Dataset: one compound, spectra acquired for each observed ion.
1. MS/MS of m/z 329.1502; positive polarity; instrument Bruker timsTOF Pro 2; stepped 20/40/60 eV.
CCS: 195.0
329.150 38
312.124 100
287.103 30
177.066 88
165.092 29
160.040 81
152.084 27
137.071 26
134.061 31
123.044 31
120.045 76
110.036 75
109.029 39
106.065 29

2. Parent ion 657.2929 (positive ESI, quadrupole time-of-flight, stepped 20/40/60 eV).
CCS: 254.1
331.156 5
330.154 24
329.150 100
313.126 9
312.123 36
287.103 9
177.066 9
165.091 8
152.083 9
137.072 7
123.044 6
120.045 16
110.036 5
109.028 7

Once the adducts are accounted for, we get 328.1429 from 329.1502 as [M+H]+, 328.1428 from 657.2929 as [2M+H]+.
- So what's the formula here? C18H20N2O4
- Exercise: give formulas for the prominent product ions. from the [M+H]+ precursor, 312.124 C18H18NO4+, 177.066 C9H9N2O2+, 160.040 C9H6NO2+, 120.045 C7H6NO+, 110.036 C6H6O2+
- Proposed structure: CCCOc1ccc(OCC(=O)Nc2ccc(C(N)=O)cc2)cc1
- Identify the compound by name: 4-[2-(4-propoxyphenoxy)acetamido]benzamide
